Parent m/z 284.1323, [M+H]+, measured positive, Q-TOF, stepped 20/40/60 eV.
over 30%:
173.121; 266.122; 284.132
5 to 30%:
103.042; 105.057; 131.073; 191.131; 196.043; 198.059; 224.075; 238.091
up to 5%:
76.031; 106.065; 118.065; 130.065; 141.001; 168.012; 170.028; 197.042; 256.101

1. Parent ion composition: C14H22NO3S+
2. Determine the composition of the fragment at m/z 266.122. C14H20NO2S+
3. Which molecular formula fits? C14H21NO3S
4. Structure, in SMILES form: CCS(=O)(=O)c1ccc(N2CCC(C)C(O)C2)cc1
